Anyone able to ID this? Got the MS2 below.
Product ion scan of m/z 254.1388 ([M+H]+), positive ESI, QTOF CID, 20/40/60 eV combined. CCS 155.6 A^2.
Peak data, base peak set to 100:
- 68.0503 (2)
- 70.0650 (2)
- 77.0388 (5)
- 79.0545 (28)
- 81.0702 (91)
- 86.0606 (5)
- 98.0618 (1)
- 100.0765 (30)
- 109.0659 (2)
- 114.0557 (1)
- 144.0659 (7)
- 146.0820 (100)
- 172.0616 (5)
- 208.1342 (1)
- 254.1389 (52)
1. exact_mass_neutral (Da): 253.1314
2. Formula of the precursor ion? C13H20NO4+
3. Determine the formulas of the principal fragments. 146.0820 C6H12NO3+; 144.0659 C6H10NO3+; 100.0765 C5H10NO+; 81.0702 C6H9+; 79.0545 C6H7+
4. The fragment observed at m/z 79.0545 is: C6H7+
5. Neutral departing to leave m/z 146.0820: C7H8O
6. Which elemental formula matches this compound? C13H19NO4
7. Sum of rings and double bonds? 5
8. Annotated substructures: carboxylic acid; amide; methoxy; pyrrolidine
9. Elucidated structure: COC1(C(=O)O)CCN(C(=O)C2CC3CC3C2)C1
